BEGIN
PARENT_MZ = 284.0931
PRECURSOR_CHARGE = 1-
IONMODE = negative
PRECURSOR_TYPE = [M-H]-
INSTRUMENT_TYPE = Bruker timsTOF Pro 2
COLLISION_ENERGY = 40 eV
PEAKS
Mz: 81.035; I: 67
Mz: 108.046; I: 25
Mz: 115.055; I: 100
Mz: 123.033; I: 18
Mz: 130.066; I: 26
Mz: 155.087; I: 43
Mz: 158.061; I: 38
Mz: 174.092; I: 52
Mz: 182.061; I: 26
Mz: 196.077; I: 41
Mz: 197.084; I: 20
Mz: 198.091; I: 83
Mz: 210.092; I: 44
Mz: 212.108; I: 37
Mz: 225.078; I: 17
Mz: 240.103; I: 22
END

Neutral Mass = 285.1001
Precursor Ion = C16H14NO4-
Fragments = 212.108 C14H14NO-; 210.092 C14H12NO-; 198.091 C13H12NO-; 196.077 C13H10NO-; 182.061 C12H8NO-; 158.061 C10H8NO-; 115.055 C9H7-; 81.035 C5H5O-
Formula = C16H15NO4
Rdbe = 10
Groups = carboxylic acid; amide; benzene ring; furan
Smiles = O=C(c1ccoc1C)N1Cc2ccccc2CC1C(=O)O
